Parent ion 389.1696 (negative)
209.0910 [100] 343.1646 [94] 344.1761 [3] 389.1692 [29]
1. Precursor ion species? [M+HCOO]-
2. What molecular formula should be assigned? C17H23F3N2O2
3. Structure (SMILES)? O=C(NC(CO)Cc1ccccc1)NC1CCCC(C(F)(F)F)C1
4. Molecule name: 3-[(2S)-1-hydroxy-3-phenylpropan-2-yl]-1-[3-(trifluoromethyl)cyclohexyl]urea
5. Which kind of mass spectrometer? Bruker timsTOF Pro 2
6. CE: 20 eV
7. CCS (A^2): 194.2
